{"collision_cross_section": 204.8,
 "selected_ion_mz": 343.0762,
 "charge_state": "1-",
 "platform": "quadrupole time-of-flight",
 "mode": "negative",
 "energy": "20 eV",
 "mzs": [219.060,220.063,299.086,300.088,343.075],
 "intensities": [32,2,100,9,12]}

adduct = [M-H]-
formula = C17H16N2O4S
smiles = CC1CCc2c(sc3ncn(Cc4cc(C(=O)O)co4)c(=O)c23)C1
